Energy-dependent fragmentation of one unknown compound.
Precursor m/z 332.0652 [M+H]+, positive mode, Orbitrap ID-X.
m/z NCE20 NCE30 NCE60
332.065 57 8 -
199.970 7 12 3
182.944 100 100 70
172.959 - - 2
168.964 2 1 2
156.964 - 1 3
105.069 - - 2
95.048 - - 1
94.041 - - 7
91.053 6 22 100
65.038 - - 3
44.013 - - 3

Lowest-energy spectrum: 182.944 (C7H4BrO+) on top. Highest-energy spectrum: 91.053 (C7H7+) on top.
Fragments	199.970 C7H7BrNO+, 182.944 C7H4BrO+, 91.053 C7H7+
Formula	C17H18BrNO
Smiles	O=C(NCCCCc1ccccc1)c1cccc(Br)c1
